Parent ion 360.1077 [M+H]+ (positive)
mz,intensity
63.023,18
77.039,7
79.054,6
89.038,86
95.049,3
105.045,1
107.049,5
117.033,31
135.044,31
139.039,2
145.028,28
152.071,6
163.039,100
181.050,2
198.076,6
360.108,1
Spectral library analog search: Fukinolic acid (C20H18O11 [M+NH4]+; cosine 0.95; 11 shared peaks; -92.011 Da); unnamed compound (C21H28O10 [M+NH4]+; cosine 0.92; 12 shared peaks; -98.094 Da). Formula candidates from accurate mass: C18H17NO7 (-0.2 ppm), C15H17F3N3O2P (-1.7 ppm), C9H14ClF4N9 (+2.1 ppm), C16H17ClF3N3O (-2.2 ppm); 48 CHNOPSFCl formulas within 5 ppm. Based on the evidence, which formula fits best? C18H17NO7. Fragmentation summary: 163.039 C9H7O3+, 145.028 C9H5O2+, 135.044 C8H7O2+, 117.033 C8H5O+, 89.038 C7H5+. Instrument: Orbitrap ID-X, MSn scans merged into one pseudo-MS2. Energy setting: NCE 15/20/40/60 merged.
